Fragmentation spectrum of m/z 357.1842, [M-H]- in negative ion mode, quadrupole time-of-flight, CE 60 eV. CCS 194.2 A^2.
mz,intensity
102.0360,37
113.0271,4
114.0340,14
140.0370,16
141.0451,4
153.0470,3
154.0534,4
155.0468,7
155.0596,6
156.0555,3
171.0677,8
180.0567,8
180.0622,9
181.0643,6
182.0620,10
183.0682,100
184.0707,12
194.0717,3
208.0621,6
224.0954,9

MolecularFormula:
C21H22N6
Identify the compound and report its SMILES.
Cc1nnc2c3ccccc3c(NC3CCN(c4ccccc4)CC3)nn12
